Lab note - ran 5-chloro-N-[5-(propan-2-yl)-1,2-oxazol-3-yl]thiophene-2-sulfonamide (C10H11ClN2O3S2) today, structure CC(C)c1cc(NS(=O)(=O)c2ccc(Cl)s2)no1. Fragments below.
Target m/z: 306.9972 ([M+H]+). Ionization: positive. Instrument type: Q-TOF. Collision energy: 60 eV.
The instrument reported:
104.9565:100 72.9844:52 117.9643:23[C4H3ClS+] 94.0657:13[C6H8N+] 116.9565:12[C4H2ClS+] 80.0500:10[C5H6N+] 82.9955:8[C4H3S+] 111.0555:7[C5H7N2O+] 132.9514:5 68.9798:4 81.9876:4[C4H2S+] 78.9412:4
